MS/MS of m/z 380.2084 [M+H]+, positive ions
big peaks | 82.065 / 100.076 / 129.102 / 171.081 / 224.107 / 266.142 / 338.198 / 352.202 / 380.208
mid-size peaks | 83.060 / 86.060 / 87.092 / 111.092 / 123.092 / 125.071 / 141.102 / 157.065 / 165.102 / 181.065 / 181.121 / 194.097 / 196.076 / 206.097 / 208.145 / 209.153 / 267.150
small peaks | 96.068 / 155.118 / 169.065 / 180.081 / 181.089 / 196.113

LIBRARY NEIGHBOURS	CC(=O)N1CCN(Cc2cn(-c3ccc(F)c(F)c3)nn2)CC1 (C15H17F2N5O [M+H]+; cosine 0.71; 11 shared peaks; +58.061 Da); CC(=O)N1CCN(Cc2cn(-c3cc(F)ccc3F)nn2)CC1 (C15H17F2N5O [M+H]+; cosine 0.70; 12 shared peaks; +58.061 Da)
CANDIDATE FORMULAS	C12H27FN9O2P (+0.5 ppm), C21H25N5O2 (+0.8 ppm), C16H25F4N5O (+4.2 ppm), C20H29NO6 (+4.3 ppm); 23 CHNOPSFCl formulas within 5 ppm
FORMULA	C21H25N5O2
FRAGMENTS	338.198 C19H24N5O+; 171.081 C12H11O+; 129.102 C6H13N2O+; 100.076 C5H10NO+; 82.065 C5H8N+
NEUTRAL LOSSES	C2H2O (ketene) to 338.198
SMILES	CC(=O)N1CCN(Cc2cn(CCOc3cccc4ccccc34)nn2)CC1
INSTRUMENT	Orbitrap ID-X
COLLISION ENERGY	20% (normalized)
